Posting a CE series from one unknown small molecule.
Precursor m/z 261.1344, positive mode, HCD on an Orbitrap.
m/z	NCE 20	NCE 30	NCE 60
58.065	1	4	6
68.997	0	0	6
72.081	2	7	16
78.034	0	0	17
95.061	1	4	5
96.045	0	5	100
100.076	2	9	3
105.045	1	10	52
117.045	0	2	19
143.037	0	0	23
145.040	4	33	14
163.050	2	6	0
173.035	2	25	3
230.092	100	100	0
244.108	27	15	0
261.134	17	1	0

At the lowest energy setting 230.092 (C12H12N3O2+) is the base peak; at the highest, 96.045 (C5H6NO+) is.
Question: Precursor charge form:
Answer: [M+H]+
Question: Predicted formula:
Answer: C13H16N4O2
Question: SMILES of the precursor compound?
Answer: CNC(C)CNC(=O)c1cc(-c2ccccn2)no1
